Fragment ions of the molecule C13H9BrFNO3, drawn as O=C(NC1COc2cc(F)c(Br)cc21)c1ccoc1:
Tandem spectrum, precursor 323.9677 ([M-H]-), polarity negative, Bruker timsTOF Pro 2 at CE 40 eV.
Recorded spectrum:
78.9191:90 [Br-];109.0285:7 [C6H5O2-];110.0250:19 [C5H4NO2-];113.9990:7;188.9358:100 [C6H3BrFO-];196.0396:6 [C12H6NO2-];202.9518:10 [C7H5BrFO-];211.9511:6 [C8H4BrFN-];212.9358:36 [C8H3BrFO-];213.9306:67 [C7H2BrFNO-];228.9298:13;229.9621:14 [C8H6BrFNO-]
Collision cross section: 161.4
